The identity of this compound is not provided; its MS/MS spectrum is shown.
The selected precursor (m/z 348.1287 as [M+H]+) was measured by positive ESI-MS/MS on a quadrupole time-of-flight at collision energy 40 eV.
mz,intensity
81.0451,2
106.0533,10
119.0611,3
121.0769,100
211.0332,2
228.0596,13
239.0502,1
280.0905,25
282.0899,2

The [M+H]+ assignment implies a neutral mass of 348.1287 - 1.0073 = 347.1214 Da.
Candidates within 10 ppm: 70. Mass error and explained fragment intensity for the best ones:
C16H18FN5OS -0.5 ppm, 100%
C13H16F3N5O3 +2.6 ppm, 100%
C19H17N5S +2.8 ppm, 100%
C11H21N7O2S2 +4.6 ppm, 100%
Coverage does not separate C19H17N5S from C13H16F3N5O3; the formula is C19H17N5S (+2.8 ppm, RDBE 14).
Top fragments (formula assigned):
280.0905 C16H14N3S+, loss of C3H4N2
228.0596 C12H10N3S+, loss of C7H8N2
121.0769 C7H9N2+, loss of C12H9N3S
119.0611 C7H7N2+, loss of C12H11N3S
106.0533 C6H6N2+, loss of C13H12N3S
Fragment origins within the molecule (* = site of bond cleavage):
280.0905 *C1CCCN1c1ncnc2scc(-c3ccccc3)c12
228.0596 *N(*)c1ncnc2scc(-c3ccccc3)c12
121.0769 *CCCC(*)c1ncc[nH]1
119.0611 *CCCC(*)c1ncc[nH]1
The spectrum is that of 2-(1-{5-phenylthieno[2,3-d]pyrimidin-4-yl}pyrrolidin-2-yl)-1H-imidazole, C19H17N5S, SMILES n1cnc(N2CCCC2c2ncc[nH]2)c2c(-c3ccccc3)csc12.
